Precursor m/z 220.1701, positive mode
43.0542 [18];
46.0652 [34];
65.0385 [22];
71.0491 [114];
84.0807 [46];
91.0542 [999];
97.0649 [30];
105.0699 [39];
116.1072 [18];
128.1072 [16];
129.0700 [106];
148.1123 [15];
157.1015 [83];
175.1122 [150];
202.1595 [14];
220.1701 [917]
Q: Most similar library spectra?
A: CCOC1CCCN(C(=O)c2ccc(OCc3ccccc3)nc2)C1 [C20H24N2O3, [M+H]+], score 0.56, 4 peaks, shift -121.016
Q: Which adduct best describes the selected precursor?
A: [M+H]+
Q: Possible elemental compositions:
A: C14H21NO (+2.3 ppm), C11H22FNO2 (-2.9 ppm)
Q: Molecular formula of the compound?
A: C14H21NO
Q: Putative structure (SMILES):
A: CCNC(Cc1ccccc1)C1CCCO1
Q: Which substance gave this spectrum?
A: Zylofuramine
Q: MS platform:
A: Orbitrap ID-X
Q: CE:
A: merged NCE 20/30/60
